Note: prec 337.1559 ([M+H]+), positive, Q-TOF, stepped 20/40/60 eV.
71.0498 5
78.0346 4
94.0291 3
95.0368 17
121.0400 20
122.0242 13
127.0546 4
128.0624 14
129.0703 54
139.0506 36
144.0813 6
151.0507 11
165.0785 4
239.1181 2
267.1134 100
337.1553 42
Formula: C20H20N2O3
Fragments: 267.1134 C16H15N2O2+, 151.0507 C7H7N2O2+, 139.0506 C6H7N2O2+, 129.0703 C10H9+, 128.0624 C10H8+, 122.0242 C6H4NO2+, 121.0400 C6H5N2O+, 95.0368 C5H5NO+
Rdbe: 12
Smiles: O=C(NC1C2Cc3ccccc3C21)c1ccnc(OC2CCOC2)c1
Name: N-{1H,1aH,6H,6aH-cyclopropa[a]inden-1-yl}-2-(oxolan-3-yloxy)pyridine-4-carboxamide
